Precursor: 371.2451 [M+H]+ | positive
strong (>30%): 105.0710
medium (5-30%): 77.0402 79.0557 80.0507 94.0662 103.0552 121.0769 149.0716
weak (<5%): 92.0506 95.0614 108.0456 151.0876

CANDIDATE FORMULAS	C21H30N4O2 (+2.6 ppm), C15H32F2N4O4 (-3.6 ppm), C16H31ClN8 (+4.9 ppm), C18H34N4O2S (-6.5 ppm), C17H26N10 (+9.8 ppm); 36 CHNOPSFCl formulas within 10 ppm
FORMULA	C21H30N4O2
PRECURSOR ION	C21H31N4O2+
RDBE	9
SMILES	CC(C)N(C)Cc1cccc(CNC(=O)c2cn(C)nc2C2CCOC2)c1
INSTRUMENT	Bruker timsTOF Pro 2
COLLISION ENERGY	60 eV
CCS	185.6
